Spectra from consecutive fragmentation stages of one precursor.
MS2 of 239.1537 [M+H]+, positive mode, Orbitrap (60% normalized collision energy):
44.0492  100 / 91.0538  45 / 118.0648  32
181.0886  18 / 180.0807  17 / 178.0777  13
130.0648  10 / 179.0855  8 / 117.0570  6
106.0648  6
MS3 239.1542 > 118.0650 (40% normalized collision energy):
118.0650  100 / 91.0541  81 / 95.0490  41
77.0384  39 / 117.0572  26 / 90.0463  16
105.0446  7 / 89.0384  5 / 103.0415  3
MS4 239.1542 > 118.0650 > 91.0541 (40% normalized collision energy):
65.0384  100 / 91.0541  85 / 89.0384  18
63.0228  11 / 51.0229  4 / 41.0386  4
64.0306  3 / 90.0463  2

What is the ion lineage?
C16H19N2+ -(C8H11N)-> C8H8N+ -(CHN)-> C7H7+
Q: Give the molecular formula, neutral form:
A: C16H18N2
Q: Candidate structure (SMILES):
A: CN1Cc2c(N)cccc2C(c2ccccc2)C1
Q: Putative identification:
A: Nomifensine
